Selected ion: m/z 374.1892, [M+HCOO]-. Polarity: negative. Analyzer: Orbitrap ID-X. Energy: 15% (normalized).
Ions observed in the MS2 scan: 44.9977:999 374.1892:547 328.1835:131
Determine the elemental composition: C16H25F2N3O2. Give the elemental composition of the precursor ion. C17H26F2N3O4-. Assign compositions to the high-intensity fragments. 328.1835 C16H24F2N3O2-. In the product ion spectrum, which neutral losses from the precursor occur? CH2O2 (formic acid from the adduct) to 328.1835. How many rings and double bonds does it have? 5. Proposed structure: O=C(NC1CCN(C(=O)C2CC2)CC1)NC1CCC(F)(F)CC1.
